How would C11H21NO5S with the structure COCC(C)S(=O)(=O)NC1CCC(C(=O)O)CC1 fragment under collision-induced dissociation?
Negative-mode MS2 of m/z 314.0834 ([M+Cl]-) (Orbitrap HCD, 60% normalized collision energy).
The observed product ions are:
63.9619 46 (O2S-) | 64.9697 23 (HO2S-) | 79.9806 34 (H2NO2S-) | 120.0118 7 (C3H6NO2S-) | 124.0765 7 (C7H10NO-) | 142.0867 100 (C7H12NO2-) | 152.0381 25 (C4H10NO3S-) | 162.0589 13 (C6H12NO2S-)
